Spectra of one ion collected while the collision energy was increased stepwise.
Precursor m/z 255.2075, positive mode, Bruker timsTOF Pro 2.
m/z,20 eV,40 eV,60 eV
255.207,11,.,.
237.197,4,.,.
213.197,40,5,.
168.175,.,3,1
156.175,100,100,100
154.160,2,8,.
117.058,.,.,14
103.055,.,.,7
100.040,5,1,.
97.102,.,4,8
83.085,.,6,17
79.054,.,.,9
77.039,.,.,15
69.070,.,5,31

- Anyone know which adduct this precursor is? [M+H]+
- Product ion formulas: 213.197 C12H25N2O+, 156.175 C10H22N+, 83.085 C6H11+, 69.070 C5H9+
- Suggest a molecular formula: C14H26N2O2
- Structure, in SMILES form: CCC1(CC)CCCN(C(=O)CNC(C)=O)CC1
